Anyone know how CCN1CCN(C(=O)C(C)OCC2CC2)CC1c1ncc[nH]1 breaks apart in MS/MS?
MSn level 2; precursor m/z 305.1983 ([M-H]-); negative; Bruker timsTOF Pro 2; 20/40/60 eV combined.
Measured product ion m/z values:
93.045 5
107.049 10
136.089 3
151.099 2
179.130 97
233.142 2
305.199 100
CCS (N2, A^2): 174.9
